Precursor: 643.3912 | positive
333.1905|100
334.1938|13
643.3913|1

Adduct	[2M+Na]+
Formula	C15H26N4O3
Precursor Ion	C30H52N8NaO6+
Rdbe	5
Instrument	Bruker timsTOF Pro 2
Collision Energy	20 eV
Ccs	274.6
